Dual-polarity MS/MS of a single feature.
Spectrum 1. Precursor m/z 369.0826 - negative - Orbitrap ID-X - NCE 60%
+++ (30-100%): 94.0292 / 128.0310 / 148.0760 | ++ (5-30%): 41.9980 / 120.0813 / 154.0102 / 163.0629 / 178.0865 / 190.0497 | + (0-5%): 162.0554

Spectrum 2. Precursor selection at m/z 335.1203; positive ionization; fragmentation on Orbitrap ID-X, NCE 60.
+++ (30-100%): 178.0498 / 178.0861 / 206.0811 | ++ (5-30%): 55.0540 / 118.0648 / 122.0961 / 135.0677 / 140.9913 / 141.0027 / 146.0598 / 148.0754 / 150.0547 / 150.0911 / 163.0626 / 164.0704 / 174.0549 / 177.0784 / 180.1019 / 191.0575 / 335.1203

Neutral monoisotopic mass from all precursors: 334.1132 from 369.0826 as [M+Cl]-, 334.1130 from 335.1203 as [M+H]+.
Q: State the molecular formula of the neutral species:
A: C17H16F2N2O3
Q: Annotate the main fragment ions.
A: from the [M+H]+ precursor, 206.0811 C11H12NO3+, 178.0861 C10H12NO2+, 178.0498 C9H8NO3+, 163.0626 C9H9NO2+, 148.0754 C9H10NO+
Q: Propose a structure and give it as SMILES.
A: c1c(F)cc(F)cc1NC(=O)c1c(OC)cc(=O)n2c1CCCC2
Q: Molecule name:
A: N-(3,5-difluorophenyl)-8-methoxy-6-oxo-2,3,4,6-tetrahydro-1H-quinolizine-9-carboxamide
